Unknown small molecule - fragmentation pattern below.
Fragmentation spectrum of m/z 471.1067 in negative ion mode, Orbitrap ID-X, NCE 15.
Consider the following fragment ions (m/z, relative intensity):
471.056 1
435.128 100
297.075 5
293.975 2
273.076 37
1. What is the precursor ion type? [M+Cl]-
2. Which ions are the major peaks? 435.128 C21H23O10-; 273.076 C15H13O5-
3. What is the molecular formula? C21H24O10
4. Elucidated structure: O=C(CCc1ccc(O)cc1)c1c(O)cc(OC2OC(CO)C(O)C(O)C2O)cc1O
5. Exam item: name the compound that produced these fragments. Trilobatin
6. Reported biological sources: Lithocarpus polystachyus, Lithocarpus litseifolius, Lithocarpus pachyphyllus, Balanophora tobiracola and others
